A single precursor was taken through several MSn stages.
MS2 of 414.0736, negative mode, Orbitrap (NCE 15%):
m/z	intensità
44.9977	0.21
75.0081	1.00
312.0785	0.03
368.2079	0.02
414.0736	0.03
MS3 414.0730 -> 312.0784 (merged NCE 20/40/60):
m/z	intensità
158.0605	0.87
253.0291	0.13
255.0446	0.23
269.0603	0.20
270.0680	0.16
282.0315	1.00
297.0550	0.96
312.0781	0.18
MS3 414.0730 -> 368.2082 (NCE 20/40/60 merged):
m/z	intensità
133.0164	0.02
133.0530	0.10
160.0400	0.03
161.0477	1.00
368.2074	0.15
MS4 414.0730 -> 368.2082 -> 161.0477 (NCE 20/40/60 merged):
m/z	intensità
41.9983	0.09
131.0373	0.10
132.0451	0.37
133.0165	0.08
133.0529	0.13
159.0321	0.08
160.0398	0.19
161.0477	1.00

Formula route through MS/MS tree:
C21H17ClNO6- -(C3H2O4)-> C18H15ClNO2-
Ion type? [M-H]-
Q: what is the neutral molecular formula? C21H18ClNO6
Structure, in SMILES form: COc1ccc2c(c1)c(CC(=O)OCC(=O)O)c(C)n2C(=O)c1ccc(Cl)cc1
Exam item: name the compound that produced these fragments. acemetacin
